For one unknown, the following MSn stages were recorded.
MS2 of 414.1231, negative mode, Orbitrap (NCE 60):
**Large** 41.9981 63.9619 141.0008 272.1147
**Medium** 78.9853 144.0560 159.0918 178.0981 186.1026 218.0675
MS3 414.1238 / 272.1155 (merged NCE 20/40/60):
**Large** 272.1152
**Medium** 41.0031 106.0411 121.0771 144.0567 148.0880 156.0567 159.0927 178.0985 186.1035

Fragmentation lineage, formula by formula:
C19H20N5O4S-, minus C6H6O2S gives C13H14N5O2-
Ionized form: [M-H]-. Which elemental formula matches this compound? C19H21N5O4S. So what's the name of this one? N-[1-(benzenesulfonyl)butan-2-yl]-5-methyl-1-(6-oxo-1,6-dihydropyridazin-3-yl)-1H-pyrazole-4-carboxamide. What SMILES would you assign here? CCC(CS(=O)(=O)c1ccccc1)NC(=O)c1cnn(-c2ccc(=O)[nH]n2)c1C.
